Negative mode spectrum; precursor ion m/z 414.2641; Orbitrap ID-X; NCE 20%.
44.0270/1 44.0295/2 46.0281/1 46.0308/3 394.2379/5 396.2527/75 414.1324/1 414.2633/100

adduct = [M-H]-
candidate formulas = C20H38ClN5O2 (-0.1 ppm), C19H38N5O3P (+0.4 ppm), C25H37NO4 (-2.1 ppm), C17H38FN3O7 (+4.8 ppm); 19 CHNOPSFCl formulas within 5 ppm
formula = C25H37NO4
precursor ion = C25H36NO4-
fragments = 396.2527 C25H34NO3-
smiles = OCc1cc(C(O)CNCCCCCCOCCCCc2ccccc2)ccc1O
name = salmeterol
